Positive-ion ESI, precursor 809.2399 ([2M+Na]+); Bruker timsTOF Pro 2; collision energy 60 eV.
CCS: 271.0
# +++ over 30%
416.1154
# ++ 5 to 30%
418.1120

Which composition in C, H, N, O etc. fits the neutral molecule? C19H21ClFN3O3. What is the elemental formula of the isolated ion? C38H42Cl2F2N6NaO6+.
